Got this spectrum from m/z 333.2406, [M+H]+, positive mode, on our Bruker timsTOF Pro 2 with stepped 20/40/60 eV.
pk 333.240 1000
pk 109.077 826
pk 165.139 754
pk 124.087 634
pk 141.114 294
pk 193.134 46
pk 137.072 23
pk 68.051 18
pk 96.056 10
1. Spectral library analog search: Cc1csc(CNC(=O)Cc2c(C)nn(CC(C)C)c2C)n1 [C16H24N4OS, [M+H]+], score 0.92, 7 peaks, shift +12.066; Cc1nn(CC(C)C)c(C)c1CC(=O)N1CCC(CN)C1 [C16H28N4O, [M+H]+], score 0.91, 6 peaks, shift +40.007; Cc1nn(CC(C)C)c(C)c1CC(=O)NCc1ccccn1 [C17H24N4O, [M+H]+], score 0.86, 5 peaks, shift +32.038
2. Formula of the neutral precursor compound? C17H28N6O
3. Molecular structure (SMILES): Cc1nn(CC(C)C)c(C)c1CC(=O)NCCCc1nncn1C
